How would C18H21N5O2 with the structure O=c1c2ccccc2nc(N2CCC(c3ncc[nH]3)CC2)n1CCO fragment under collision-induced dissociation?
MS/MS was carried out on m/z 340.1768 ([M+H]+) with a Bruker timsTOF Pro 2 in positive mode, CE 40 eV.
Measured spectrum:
Intense [30-100%]: 146.0245 189.0665
Moderate [5-30%]: 152.1192
Faint [0-5%]: 135.0925 145.0403 150.1033
